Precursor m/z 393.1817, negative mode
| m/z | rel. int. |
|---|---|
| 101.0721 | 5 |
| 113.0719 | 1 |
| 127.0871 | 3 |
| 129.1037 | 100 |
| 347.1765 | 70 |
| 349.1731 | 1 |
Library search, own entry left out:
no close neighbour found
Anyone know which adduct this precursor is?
[M+HCOO]-
Neutral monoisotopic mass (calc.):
348.1831
Formula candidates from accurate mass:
C14H28N4O4S (+1.1 ppm), C17H25ClN6 (+1.7 ppm), C17H24F4N2O (+2.9 ppm), C21H29ClO2 (-6.1 ppm); 41 CHNOPSFCl formulas within 10 ppm
What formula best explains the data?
C14H28N4O4S
Formula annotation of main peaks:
347.1765 C14H27N4O4S-, 129.1037 C6H13N2O-, 101.0721 C4H9N2O-
Rings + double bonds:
3
Structure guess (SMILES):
C(C)N(CC(=O)NCC)C(=O)NCC1CCN(S(C)(=O)=O)CC1
MS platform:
Bruker timsTOF Pro 2
Which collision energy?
stepped 20/40/60 eV
CCS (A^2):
190.7
